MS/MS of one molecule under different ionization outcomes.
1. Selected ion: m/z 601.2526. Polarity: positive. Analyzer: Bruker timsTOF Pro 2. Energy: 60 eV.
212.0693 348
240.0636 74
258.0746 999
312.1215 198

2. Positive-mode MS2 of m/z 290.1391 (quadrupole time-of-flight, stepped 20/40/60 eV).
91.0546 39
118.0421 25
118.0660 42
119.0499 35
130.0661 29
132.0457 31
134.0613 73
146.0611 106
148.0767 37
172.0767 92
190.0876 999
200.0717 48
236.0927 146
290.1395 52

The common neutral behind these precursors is 289.1317 from 601.2526 as [2M+Na]+, 289.1318 from 290.1391 as [M+H]+.
1. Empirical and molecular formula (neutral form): C16H19NO4
2. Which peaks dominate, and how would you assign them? from the [2M+Na]+ precursor, 312.1215 C16H19NNaO4+; 258.0746 C12H13NNaO4+; 240.0636 C12H11NNaO3+; 212.0693 C11H11NNaO2+
3. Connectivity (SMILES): OC(C)(CN1Cc2ccccc2C1=O)C(=O)OCC1CC1
